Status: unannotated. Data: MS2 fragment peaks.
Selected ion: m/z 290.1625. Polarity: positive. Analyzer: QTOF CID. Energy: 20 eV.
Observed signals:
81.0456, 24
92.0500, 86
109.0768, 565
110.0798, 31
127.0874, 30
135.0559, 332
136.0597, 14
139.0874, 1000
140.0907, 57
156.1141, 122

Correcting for [M+H]+, the parent compound comes out at 290.1625 - 1.0073 = 289.1552 Da.
Candidates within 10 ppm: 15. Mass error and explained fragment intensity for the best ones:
C11H20FN5O3 +0.7 ppm, 96%
C12H24N3O3P -1.1 ppm, 81%
C13H24ClN3O2 -1.7 ppm, 77%
C14H19N5O2 +4.7 ppm, 96%
C11H23N5O2S -7.0 ppm, 81%
Result: C14H19N5O2 (+4.7 ppm, RDBE 8). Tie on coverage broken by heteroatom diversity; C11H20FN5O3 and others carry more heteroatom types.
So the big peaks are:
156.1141 C7H14N3O+, loss of C7H6N2O
139.0874 C7H11N2O+, loss of C7H9N3O
135.0559 C7H7N2O+, loss of C7H13N3O
109.0768 C6H9N2+, loss of C8H11N3O2
92.0500 C6H6N+, loss of C8H14N4O2
Fragment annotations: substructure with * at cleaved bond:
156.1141 *NCc1cnn(CCOC)c1
139.0874 *Cc1cnn(CCOC)c1
135.0559 *C(=O)NCc1ccccn1
109.0768 *NCc1ccccn1
The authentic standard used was 3-{[1-(2-methoxyethyl)-1H-pyrazol-4-yl]methyl}-1-[(pyridin-2-yl)methyl]urea, C14H19N5O2, SMILES COCCn1cc(CNC(=O)NCc2ccccn2)cn1.
